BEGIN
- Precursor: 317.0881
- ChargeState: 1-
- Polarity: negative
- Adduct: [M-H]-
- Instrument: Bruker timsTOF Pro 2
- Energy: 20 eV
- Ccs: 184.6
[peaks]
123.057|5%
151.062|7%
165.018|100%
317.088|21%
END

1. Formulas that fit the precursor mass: C15H15FN4OS (+1.0 ppm), C19H20Cl2 (+3.7 ppm), C9H17F3N4O3S (-6.2 ppm), C11H15FN4O6 (-6.9 ppm), C12H25ClFO2PS (-10.0 ppm); 66 CHNOPSFCl formulas within 10 ppm
2. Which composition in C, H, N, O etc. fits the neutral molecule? C15H15FN4OS
3. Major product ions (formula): 165.018 C9H6FS-, 151.062 C6H7N4O-
4. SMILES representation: Cc1c(C(=O)NCCCn2ccnn2)sc2cccc(F)c12
